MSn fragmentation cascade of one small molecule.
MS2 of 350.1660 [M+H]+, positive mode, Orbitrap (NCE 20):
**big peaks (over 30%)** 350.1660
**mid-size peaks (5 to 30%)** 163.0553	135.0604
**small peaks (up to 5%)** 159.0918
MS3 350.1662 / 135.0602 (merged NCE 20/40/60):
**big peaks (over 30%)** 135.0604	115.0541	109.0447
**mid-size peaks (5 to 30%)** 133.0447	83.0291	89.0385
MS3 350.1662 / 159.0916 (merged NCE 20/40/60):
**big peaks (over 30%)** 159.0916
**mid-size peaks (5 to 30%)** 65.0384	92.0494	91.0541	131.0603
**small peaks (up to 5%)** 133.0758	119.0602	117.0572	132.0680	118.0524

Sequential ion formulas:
C21H21FN3O+, minus C12H13N3O gives C9H8F+
C21H21FN3O+, minus C11H10FNO gives C10H11N2+
- Formula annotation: C21H20FN3O
- Which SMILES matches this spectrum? Cc1nc2ccccc2n1C1CN(C(=O)C2(c3ccc(F)cc3)CC2)C1
